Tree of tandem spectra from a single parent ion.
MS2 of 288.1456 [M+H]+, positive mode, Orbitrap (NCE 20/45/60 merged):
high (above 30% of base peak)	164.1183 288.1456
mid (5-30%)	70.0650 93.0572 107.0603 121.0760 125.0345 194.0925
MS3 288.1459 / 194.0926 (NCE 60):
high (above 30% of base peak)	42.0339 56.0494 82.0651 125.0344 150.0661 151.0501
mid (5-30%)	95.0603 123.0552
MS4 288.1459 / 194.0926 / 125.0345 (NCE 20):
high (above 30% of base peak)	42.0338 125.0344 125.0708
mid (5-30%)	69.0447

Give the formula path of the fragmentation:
C14H18N5O2+, minus C5H6N2 gives C9H12N3O2+, minus C4H7N gives C5H5N2O2+
1. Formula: C14H17N5O2
2. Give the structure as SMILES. Cn1c(C(=O)N2CCN(c3ccncc3)CC2)c[nH]c1=O
